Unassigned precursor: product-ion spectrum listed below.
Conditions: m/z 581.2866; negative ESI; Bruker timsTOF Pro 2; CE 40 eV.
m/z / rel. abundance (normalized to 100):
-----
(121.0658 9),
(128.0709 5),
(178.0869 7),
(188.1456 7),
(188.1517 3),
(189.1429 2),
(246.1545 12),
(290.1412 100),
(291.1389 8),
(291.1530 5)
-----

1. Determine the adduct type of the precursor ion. [2M-H]-
2. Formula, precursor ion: C32H41N2O8-
3. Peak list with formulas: 290.1412 C16H20NO4-, 188.1456 C13H18N-, 178.0869 C10H12NO2-, 128.0709 C6H10NO2-, 121.0658 C8H9O-
4. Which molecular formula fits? C16H21NO4
5. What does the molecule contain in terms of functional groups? carboxylic acid, amide, benzene ring, piperidine
6. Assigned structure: Cc1ccc(OCC(=O)N2CCCC(C(=O)O)C2)cc1C
